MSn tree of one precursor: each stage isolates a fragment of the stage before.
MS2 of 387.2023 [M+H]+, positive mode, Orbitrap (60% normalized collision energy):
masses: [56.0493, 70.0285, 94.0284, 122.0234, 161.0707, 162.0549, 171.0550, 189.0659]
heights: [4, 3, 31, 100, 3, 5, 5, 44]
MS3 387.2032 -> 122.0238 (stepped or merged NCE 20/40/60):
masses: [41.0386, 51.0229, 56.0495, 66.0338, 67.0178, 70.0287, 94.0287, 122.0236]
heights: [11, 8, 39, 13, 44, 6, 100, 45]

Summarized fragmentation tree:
C20H27N4O4+ -(C14H23N3O2)-> C6H4NO2+
{"formula": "C20H26N4O4", "smiles": "CCc1nnc(C2CC(O)CN2C(=O)c2ccnc(OC3CCCCC3)c2)o1"}
